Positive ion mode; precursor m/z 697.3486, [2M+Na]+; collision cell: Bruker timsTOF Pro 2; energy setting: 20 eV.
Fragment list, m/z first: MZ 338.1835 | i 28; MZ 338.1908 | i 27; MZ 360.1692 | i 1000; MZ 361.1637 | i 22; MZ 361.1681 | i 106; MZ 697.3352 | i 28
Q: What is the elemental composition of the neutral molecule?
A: C20H23N3O2
Q: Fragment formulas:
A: 360.1692 C20H23N3NaO2+
